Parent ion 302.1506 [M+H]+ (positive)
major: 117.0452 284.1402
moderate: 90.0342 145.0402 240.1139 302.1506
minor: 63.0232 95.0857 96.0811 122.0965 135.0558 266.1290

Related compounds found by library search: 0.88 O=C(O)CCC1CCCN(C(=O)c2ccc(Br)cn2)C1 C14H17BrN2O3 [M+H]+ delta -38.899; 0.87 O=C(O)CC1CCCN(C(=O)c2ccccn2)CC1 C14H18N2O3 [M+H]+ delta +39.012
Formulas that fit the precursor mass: C8H21ClFN7O2 (+1.3 ppm), C16H19N3O3 (+2.3 ppm), C14H24NO4P (-3.2 ppm), C14H16FN7 (-6.0 ppm); 30 CHNOPSFCl formulas within 10 ppm
Which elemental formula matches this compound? C16H19N3O3
Which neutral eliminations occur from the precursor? H2O (water) to 284.1402
Which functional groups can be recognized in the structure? carboxylic acid, amide, nitrile, pyridine, piperidine
Inferred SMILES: Cc1nc(C(=O)N2CCCC(CCC(=O)O)C2)ccc1C#N
Compound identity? 3-[1-(5-cyano-6-methylpyridine-2-carbonyl)piperidin-3-yl]propanoic acid
Instrument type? Bruker timsTOF Pro 2
Collision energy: 20/40/60 eV combined
Collision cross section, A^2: 170.1
